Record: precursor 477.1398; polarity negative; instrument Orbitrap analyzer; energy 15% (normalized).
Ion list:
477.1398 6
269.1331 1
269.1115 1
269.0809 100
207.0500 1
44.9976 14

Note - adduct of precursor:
[M+HCOO]-
Give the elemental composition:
C22H24O9
Elucidated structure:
COc1cc(OC2OC(CO)C(O)C(O)C2O)cc2c1C(=O)CC(c1ccccc1)O2
Which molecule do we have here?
5-MethoxyPinocembroside
